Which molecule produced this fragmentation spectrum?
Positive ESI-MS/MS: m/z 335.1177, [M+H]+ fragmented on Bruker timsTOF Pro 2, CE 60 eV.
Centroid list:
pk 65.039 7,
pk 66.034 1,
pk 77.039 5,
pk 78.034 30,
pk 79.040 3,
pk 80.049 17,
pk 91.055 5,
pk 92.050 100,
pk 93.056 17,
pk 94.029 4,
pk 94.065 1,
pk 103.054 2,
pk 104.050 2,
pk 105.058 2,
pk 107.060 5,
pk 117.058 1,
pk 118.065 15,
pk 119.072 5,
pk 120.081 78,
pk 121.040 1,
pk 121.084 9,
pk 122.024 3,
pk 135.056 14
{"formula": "C15H18N4O3S", "smiles": "CCC(NC(=O)c1ccc(S(=O)(=O)NC)nc1)c1ccccn1"}
